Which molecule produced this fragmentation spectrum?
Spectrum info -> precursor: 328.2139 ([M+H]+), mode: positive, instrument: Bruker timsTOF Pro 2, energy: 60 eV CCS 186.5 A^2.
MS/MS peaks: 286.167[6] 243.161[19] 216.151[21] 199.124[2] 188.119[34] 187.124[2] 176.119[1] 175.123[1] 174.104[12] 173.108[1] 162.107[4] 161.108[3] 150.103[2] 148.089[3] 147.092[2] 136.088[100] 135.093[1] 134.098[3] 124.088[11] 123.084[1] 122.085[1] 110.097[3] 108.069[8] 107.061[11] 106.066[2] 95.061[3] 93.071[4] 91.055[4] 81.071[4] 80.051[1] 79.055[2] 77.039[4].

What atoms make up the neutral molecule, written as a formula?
C18H25N5O
SMILES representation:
Cc1cc(N2CC3CCCC3(c3nc(C(C)C)no3)C2)nc(C)n1
